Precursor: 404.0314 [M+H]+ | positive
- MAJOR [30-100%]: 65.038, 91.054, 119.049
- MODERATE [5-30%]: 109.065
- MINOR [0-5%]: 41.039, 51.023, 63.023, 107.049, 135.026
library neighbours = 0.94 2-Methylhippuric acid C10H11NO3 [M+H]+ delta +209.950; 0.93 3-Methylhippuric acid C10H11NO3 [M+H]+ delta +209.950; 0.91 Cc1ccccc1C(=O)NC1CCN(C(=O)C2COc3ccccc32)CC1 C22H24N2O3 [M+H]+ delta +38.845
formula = C19H18BrNO2S
precursor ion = C19H19BrNO2S+
smiles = Cc1ccccc1C(=O)Oc1ccc(Br)cc1C(=S)N1CCCC1
instrument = Orbitrap ID-X, MSn scans merged into one pseudo-MS2
collision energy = NCE 20/30/40/60 merged
